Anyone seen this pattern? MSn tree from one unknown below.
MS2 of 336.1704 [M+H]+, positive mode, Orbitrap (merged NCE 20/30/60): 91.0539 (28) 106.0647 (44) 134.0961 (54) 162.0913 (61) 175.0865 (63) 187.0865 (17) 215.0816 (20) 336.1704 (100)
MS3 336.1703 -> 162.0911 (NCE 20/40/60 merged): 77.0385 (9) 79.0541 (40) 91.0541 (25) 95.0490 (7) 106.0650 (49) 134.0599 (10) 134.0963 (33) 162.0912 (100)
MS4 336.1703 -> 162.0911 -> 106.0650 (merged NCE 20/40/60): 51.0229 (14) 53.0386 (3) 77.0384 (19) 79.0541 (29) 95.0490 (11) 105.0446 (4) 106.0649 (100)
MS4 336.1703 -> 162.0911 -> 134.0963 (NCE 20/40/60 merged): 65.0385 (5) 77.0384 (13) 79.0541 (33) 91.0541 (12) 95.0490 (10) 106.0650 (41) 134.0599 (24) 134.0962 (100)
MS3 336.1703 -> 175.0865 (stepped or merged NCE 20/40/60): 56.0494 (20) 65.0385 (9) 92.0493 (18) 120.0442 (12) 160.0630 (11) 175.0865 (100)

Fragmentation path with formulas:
C20H22N3O2+ -(C10H10N2O)-> C10H12NO+ -(C3H4O)-> C7H8N+
C20H22N3O2+ -(C10H10N2O)-> C10H12NO+ -(CO)-> C9H12N+
C20H22N3O2+ -(C10H11NO)-> C10H11N2O+
- Which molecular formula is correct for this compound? C20H21N3O2
- What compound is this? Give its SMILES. c1(N(CC)C(=O)COc2nc(CC)nc3ccccc23)ccccc1
